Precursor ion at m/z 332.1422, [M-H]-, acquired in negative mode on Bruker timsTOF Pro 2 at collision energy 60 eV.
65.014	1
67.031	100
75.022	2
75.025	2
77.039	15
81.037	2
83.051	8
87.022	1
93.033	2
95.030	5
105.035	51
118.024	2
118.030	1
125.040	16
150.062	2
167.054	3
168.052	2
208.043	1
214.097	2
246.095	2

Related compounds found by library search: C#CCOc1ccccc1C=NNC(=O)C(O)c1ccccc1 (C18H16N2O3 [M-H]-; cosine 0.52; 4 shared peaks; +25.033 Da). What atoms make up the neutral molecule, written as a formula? C17H20FN3O3. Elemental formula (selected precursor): C17H19FN3O3-. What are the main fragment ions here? 105.035 C7H5O-; 95.030 C6H4F-; 83.051 C5H7O-; 77.039 C6H5-. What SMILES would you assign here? O=C(NC1CC(Cn2cccn2)CC1O)c1ccc(CO)c(F)c1. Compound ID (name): rac-3-fluoro-N-[(1R,2R)-2-hydroxy-4-[(1H-pyrazol-1-yl)methyl]cyclopentyl]-4-(hydroxymethyl)benzamide.
